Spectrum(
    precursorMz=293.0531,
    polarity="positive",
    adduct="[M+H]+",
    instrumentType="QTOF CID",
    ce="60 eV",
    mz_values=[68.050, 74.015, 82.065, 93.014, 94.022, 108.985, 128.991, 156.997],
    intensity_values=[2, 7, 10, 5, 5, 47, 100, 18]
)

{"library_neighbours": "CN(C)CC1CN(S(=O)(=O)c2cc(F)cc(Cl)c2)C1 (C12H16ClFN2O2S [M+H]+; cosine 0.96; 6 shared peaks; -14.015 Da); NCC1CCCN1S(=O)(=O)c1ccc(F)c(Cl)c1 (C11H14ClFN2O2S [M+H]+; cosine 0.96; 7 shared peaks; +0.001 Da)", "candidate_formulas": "C12H4N8O2 (+0.3 ppm), C11H14ClFN2O2S (+3.3 ppm), C6H14F2N4O3S2 (-5.9 ppm); 68 CHNOPSFCl formulas within 10 ppm", "formula": "C11H14ClFN2O2S", "rdbe": "5", "smiles": "NCC1CCN(S(=O)(=O)c2ccc(F)c(Cl)c2)C1"}
